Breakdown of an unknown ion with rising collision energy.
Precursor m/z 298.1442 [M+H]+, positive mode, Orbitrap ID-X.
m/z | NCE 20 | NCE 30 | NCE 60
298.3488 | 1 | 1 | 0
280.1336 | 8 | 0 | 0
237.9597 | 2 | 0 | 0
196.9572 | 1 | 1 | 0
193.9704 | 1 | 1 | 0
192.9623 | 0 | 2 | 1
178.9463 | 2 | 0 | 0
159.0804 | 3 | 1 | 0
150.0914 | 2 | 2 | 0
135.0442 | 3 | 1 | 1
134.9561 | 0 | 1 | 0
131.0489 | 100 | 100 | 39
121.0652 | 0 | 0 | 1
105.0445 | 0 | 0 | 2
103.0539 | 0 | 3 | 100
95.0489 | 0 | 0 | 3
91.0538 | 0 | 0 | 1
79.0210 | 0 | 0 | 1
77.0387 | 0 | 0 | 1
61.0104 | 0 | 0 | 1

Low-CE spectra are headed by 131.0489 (C9H7O+); high-CE spectra are headed by 103.0539 (C8H7+).
1. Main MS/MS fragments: 131.0489 C9H7O+, 103.0539 C8H7+
2. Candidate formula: C18H19NO3
3. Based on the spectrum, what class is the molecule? Phenylpropanoids and polyketides > Cinnamic acids and derivatives > Cinnamic acid amides
4. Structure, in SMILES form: COc1ccc(C(O)CNC(=O)C=Cc2ccccc2)cc1
5. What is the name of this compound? (-)-aegeline
